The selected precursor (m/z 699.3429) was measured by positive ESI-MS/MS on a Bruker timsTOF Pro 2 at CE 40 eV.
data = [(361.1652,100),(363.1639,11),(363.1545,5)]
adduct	[2M+Na]+
neutral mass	338.1776
formula	C16H26N4O2S
